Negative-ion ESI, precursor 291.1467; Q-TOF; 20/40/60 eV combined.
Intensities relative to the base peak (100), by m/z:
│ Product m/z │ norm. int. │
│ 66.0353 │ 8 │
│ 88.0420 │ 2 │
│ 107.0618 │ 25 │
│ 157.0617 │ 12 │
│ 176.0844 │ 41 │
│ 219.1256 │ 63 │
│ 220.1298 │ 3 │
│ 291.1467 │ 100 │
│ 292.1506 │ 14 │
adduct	[M-H]-
formula	C14H20N4O3
smiles	COCC(=O)N1CCN(C(=O)c2cc(C3CC3)[nH]n2)CC1
